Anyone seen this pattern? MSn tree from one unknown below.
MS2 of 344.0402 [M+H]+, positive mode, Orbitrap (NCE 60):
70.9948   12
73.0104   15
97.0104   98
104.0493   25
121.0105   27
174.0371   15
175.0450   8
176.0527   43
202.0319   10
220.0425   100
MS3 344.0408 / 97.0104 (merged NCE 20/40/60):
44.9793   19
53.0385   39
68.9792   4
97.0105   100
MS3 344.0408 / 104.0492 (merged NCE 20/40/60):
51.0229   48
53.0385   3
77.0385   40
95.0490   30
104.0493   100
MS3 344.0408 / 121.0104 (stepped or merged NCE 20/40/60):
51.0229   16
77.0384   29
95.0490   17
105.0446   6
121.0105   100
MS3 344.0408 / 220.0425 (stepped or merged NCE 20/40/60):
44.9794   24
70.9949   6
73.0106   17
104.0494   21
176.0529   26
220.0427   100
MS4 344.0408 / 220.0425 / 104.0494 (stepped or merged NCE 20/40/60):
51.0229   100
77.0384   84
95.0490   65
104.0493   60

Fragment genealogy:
C17H14NO3S2+, minus C12H9NO3S gives C5H5S+
C17H14NO3S2+, minus C6H4OS gives C11H10NO2S+
Formula	C17H13NO3S2
Smiles	Cc1nc(-c2ccccc2)sc1C(=O)OCC(=O)c1cccs1
